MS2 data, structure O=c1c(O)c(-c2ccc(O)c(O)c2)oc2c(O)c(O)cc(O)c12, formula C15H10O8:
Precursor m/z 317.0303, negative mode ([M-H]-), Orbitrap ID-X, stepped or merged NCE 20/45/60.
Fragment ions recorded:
m=317.029 i=100 [C15H9O8-]; m=139.003 i=30; m=166.998 i=22;
m=111.008 i=19; m=299.019 i=7 [C15H7O7-]; m=194.992 i=6;
m=121.029 i=6; m=199.039 i=6
